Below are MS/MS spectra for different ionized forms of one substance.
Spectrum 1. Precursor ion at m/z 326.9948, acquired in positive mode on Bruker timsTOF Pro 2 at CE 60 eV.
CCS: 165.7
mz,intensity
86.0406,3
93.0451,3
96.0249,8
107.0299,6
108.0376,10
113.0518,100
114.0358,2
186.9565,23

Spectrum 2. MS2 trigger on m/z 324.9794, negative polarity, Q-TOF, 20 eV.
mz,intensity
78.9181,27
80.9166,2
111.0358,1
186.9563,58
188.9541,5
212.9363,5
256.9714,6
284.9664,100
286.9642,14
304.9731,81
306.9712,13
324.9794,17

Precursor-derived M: 325.9875 from 326.9948 as [M+H]+; 325.9867 from 324.9794 as [M-H]-.
Elemental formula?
C13H9BrF2N2O
What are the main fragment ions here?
from the [M-H]- precursor, 304.9731 C13H7BrFN2O-, 284.9664 C13H6BrN2O-, 256.9714 C12H6BrN2-, 186.9563 C7H5BrF-, 78.9181 Br-
Best-matching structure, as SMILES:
O=C(Cc1cc(Br)ccc1F)Nc1ccncc1F
